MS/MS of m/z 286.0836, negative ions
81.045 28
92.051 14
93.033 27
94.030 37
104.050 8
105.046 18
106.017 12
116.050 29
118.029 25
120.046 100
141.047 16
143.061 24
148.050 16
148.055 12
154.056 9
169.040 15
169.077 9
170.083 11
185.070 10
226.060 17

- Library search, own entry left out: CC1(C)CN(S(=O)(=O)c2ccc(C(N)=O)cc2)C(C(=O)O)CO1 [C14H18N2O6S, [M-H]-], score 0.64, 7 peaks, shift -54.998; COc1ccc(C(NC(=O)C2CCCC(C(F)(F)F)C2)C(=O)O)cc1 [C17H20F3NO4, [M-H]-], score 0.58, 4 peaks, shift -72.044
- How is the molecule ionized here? [M-H]-
- Determine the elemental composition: C14H13N3O4
- Major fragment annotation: 120.046 C7H6NO-; 105.046 C6H5N2-; 94.030 C5H4NO-; 93.033 C6H5O-; 81.045 C4H5N2-
- Structure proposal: c1coc2c1C(C(=O)O)N(C(=O)c1ccc(C)nn1)CC2
- Which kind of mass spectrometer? Bruker timsTOF Pro 2
- CE: 60 eV
- CCS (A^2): 226.5
